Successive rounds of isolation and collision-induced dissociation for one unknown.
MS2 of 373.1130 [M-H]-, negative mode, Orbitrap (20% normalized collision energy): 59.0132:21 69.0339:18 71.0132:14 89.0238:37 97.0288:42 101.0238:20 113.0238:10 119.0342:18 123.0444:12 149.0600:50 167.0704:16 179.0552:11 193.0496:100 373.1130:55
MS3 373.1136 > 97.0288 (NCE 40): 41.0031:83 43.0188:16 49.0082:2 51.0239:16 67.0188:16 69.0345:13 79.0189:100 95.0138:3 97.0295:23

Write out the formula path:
C16H21O10- -(C11H16O8)-> C5H5O2-
1. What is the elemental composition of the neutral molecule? C16H22O10
2. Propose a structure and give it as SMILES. O=C1OC(O)CC2C1=COC(OC1OC(CO)C(O)C(O)C1O)C2C=C
3. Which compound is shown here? Secologanic acid
